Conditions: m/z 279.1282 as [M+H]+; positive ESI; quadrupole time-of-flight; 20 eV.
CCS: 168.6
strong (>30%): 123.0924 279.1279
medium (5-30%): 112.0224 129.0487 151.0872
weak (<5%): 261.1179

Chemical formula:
C13H18N4OS
Which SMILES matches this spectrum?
Cc1csc(CNC(=O)Cc2c(C)nn(C)c2C)n1
